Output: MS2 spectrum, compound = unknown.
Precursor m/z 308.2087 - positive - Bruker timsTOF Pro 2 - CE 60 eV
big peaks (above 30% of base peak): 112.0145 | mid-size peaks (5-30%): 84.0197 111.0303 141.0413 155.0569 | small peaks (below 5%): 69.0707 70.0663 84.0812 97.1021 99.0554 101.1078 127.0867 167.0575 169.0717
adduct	[M+H]+
neutral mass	307.2008
precursor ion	C15H26N5O2+
fragments	155.0569 C5H7N4O2+, 141.0413 C4H5N4O2+, 112.0145 C3H2N3O2+, 111.0303 C3H3N4O+, 84.0197 C2H2N3O+
formula	C15H25N5O2
smiles	C1(CN2CCCN(C(=O)c3nc(=O)[nH][nH]3)CC2)CCCCC1
